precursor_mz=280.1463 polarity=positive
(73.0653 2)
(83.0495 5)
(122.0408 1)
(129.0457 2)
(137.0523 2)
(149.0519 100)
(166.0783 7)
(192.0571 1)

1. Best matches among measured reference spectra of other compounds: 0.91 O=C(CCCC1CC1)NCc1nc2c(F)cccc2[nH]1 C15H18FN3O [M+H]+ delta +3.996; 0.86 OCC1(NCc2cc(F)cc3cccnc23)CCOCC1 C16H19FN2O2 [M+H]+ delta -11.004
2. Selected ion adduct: [M+H]+
3. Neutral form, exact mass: 279.1383
4. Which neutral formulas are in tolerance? C15H22NO2P (+0.7 ppm), C14H18FN3O2 (+2.6 ppm), C14H21N3OS (-5.4 ppm), C9H19ClFN7 (+5.6 ppm), C9H21N5O3S (+9.0 ppm); 14 CHNOPSFCl formulas within 10 ppm
5. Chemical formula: C14H18FN3O2
6. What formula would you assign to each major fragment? 166.0783 C8H9FN3+; 149.0519 C8H6FN2+; 83.0495 C5H7O+
7. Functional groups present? amide; methoxy; benzene ring; imidazole; aryl fluoride
8. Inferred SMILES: COC(C)(C)CC(=O)NCc1nc2c(F)cccc2[nH]1
9. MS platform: Bruker timsTOF Pro 2
10. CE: 40 eV
11. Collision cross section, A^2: 164.6
